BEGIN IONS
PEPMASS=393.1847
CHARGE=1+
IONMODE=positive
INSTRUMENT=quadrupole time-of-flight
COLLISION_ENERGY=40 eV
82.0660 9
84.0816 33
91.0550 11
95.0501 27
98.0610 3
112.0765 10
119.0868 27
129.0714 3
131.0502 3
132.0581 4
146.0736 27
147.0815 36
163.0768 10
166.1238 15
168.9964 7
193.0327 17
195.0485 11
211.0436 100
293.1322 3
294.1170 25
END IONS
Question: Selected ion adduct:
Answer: [M+H]+
Question: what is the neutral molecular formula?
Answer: C20H28N2O4S
Question: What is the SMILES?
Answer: CC1(C)Cc2cccc(S(=O)(=O)NC3(C(=O)NCC4CC4)CCCC3)c2O1
